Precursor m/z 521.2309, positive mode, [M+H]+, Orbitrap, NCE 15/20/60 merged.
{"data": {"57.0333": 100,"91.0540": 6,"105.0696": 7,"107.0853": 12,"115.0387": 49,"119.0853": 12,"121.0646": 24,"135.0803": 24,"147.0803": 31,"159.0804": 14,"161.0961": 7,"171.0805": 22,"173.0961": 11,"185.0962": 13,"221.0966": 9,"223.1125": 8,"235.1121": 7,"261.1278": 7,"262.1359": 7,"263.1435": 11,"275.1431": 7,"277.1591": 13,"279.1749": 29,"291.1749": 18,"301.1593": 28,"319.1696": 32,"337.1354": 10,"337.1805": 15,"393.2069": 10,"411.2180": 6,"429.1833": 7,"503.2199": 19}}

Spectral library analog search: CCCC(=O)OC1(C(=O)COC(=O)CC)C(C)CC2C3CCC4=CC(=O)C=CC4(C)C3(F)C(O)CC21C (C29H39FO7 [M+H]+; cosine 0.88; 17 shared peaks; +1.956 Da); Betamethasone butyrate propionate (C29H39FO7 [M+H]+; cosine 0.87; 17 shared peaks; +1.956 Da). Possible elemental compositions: C18H39F2N6O3PS2 (+1.1 ppm), C28H37ClO7 (+1.6 ppm), C26H39ClF2O4S (+2.0 ppm), C17H35F3N8O3S2 (+2.0 ppm), C21H40Cl2F2N4O2S (+3.7 ppm); 175 CHNOPSFCl formulas within 5 ppm. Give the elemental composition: C28H37ClO7. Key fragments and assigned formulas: 147.0803 C10H11O+; 135.0803 C9H11O+; 121.0646 C8H9O+; 115.0387 C5H7O3+; 57.0333 C3H5O+. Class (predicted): Lipids and lipid-like molecules > Steroids and steroid derivatives > Pregnane steroids. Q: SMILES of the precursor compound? CCC(=O)OCC(=O)C1(OC(=O)CC)C(C)CC2C3CCC4=CC(=O)C=CC4(C)C3(Cl)C(O)CC21C. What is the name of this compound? Beclomethasone dipropionate.
